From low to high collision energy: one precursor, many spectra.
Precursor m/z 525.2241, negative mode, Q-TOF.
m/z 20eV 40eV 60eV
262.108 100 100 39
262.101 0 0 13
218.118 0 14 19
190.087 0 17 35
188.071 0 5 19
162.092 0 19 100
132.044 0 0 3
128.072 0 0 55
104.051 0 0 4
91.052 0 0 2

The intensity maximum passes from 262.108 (C14H16NO4-) at low energy to 162.092 (C10H12NO-) at high energy.
{"adduct": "[2M-H]-", "fragments": "262.108 C14H16NO4-, 218.118 C13H16NO2-, 190.087 C11H12NO2-, 188.071 C11H10NO2-, 162.092 C10H12NO-, 128.072 C6H10NO2-", "formula": "C14H17NO4", "smiles": "CCOC1CC1C(=O)NCc1cccc(C(=O)O)c1", "name": "3-{[(2-ethoxycyclopropyl)formamido]methyl}benzoic acid"}
